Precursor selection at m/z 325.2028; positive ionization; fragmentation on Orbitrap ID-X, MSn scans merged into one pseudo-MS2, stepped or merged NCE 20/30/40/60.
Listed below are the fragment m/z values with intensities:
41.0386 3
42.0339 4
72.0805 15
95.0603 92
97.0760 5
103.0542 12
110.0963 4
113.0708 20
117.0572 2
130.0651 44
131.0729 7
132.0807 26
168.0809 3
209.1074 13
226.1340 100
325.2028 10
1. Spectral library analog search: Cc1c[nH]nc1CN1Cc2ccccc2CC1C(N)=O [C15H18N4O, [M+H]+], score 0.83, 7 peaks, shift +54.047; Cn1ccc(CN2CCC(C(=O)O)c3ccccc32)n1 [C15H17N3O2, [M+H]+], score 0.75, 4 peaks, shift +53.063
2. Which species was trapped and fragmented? [M+H]+
3. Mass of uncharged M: 324.1950
4. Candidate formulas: C19H24N4O (+1.6 ppm), C19H32S2 (+3.0 ppm), C11H28N6O3S (+3.6 ppm), C18H29ClN2O (-4.1 ppm); 12 CHNOPSFCl formulas within 5 ppm
5. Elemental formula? C19H24N4O
6. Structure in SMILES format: C1CCCN1C(=O)C1Cc2ccccc2CN1Cc1cc(C)[nH]n1
